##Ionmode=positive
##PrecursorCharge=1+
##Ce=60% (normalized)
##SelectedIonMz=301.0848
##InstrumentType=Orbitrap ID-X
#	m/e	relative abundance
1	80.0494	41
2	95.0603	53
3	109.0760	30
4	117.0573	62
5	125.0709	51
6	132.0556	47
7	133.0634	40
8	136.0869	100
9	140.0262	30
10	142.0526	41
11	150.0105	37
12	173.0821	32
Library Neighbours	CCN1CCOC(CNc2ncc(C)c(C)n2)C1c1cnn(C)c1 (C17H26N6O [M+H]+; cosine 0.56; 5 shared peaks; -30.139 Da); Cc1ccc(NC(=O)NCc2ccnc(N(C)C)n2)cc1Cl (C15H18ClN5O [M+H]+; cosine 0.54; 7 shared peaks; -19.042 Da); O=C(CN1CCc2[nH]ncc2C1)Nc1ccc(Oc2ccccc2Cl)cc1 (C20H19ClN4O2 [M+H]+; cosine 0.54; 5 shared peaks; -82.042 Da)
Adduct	[M+H]+
Candidate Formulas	C15H13ClN4O (-0.9 ppm), C7H17ClN6O3S (+1.3 ppm), C12H13F5O3 (-3.2 ppm); 29 CHNOPSFCl formulas within 5 ppm
Formula	C15H13ClN4O
Rdbe	11
Smiles	c1cc(Cl)ccc1Oc1nccnc1-n1nc(C)cc1C
